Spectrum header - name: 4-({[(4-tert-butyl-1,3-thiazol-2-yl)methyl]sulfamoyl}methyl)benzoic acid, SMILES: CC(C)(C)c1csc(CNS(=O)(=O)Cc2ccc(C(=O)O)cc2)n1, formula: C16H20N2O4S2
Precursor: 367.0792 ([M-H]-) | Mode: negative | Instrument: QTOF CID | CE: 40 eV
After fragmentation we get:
m/z | 63.963 | 91.056 | 113.043 | 125.030 | 135.045 | 140.054 | 169.081 | 170.028 | 215.032 | 226.018 | 233.043
I(rel) | 7 | 6 | 28 | 12 | 37 | 81 | 11 | 5 | 15 | 6 | 100
assignment | O2S- | C7H7- | C6H9S- | C6H7NS- | C8H7O2- | C7H10NS- | C8H13N2S- | C7H8NO2S- | C8H11N2OS2- | C9H8NO4S- | -
